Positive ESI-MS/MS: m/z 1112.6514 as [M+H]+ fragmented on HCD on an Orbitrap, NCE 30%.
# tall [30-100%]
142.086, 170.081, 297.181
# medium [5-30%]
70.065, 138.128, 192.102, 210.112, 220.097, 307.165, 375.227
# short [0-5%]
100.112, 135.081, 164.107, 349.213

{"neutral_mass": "1111.6417", "formula": "C57H89N7O15", "fragments": "297.181 C15H25N2O4+, 170.081 C8H12NO3+, 142.086 C7H12NO2+", "name": "Didemnin B", "smiles": "CCC(C)C1NC(=O)C(NC(=O)C(CC(C)C)N(C)C(=O)C2CCCN2C(=O)C(C)O)C(C)OC(=O)C(Cc2ccc(OC)cc2)N(C)C(=O)C2CCCN2C(=O)C(CC(C)C)NC(=O)C(C)C(=O)C(C(C)C)OC(=O)CC1O"}
